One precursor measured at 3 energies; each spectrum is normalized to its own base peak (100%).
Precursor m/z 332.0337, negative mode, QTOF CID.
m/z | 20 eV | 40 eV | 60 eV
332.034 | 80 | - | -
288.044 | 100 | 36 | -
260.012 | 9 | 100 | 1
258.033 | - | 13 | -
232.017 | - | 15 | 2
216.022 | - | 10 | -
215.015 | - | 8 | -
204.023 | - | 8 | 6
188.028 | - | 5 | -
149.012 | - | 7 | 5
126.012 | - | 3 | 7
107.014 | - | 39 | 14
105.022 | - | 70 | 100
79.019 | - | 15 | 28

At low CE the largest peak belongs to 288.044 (C15H11ClNO3-); by high CE, 105.022 (C6H3NO-) is largest.
Question: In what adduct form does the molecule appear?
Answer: [M-H]-
Question: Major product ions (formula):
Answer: 288.044 C15H11ClNO3-; 260.012 C13H7ClNO3-; 258.033 C14H9ClNO2-; 232.017 C12H7ClNO2-; 107.014 C6H3O2-; 105.022 C6H3NO-; 79.019 C5H3O-
Question: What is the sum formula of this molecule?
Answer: C16H12ClNO5
Question: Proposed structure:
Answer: O=C(Nc1cc(Cl)ccc1C(=O)O)c1ccc2c(c1)OCCO2
